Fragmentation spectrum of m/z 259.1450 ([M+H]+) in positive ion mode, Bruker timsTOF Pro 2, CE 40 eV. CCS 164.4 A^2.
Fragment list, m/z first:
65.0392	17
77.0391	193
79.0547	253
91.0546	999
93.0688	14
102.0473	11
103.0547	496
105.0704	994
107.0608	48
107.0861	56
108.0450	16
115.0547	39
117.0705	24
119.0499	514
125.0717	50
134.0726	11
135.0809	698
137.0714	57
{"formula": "C15H18N2O2", "smiles": "COCc1ccc(CNc2ccc(CO)cn2)cc1", "name": "[6-({[4-(methoxymethyl)phenyl]methyl}amino)pyridin-3-yl]methanol"}
